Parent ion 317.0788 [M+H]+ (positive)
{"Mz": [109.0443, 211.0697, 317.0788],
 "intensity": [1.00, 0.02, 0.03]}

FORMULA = C13H17FN2O2S2
GROUPS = sulfonamide; thioether; benzene ring; aryl fluoride
SMILES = c1ccc(F)c(CSC2=NCCN2S(=O)(=O)CCC)c1
INSTRUMENT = Orbitrap ID-X
COLLISION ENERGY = NCE 30
